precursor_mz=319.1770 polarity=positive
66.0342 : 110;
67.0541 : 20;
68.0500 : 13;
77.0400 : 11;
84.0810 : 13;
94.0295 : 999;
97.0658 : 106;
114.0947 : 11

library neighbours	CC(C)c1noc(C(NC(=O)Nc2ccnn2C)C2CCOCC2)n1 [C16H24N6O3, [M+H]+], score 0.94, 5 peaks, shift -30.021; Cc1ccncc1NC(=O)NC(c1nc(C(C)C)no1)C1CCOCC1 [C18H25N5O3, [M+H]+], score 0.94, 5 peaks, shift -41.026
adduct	[M+H]+
candidate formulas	C8H24ClFN8O2 (+0.8 ppm), C16H22N4O3 (+1.7 ppm), C14H27N2O4P (-3.5 ppm), C14H21F3N4O (+9.4 ppm), C11H20F2N8O (-9.7 ppm); 23 CHNOPSFCl formulas within 10 ppm
formula	C16H22N4O3
precursor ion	C16H23N4O3+
fragments	97.0658 C6H9O+; 94.0295 C5H4NO+; 66.0342 C4H4N+
smiles	CC(C)c1noc(C(NC(=O)c2ccc[nH]2)C2CCOCC2)n1
instrument	Bruker timsTOF Pro 2
collision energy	60 eV
ccs	176.1
